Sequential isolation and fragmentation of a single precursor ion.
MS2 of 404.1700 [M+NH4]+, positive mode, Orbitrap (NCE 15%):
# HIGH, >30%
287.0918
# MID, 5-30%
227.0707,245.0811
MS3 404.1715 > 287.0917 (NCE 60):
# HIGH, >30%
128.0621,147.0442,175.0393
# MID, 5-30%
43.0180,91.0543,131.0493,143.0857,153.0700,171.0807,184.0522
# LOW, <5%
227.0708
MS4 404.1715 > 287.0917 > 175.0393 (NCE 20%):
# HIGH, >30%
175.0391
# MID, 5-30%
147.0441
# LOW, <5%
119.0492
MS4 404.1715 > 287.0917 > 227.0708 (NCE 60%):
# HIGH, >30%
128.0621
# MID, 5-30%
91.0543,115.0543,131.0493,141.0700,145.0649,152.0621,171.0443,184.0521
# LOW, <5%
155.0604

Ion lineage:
C21H26NO7+ -(C5H11NO2)-> C16H15O5+ -(C6H8O2)-> C10H7O3+
C21H26NO7+ -(C5H11NO2)-> C16H15O5+ -(C2H4O2)-> C14H11O3+
Question: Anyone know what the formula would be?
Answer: C21H22O7
Question: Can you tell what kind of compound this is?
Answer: Pyranocoumarins
Question: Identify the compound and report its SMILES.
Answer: o1c(=O)ccc2ccc3c(c12)C(OC(=O)C(C)=CC)C(OC(C)=O)C(C)(C)O3
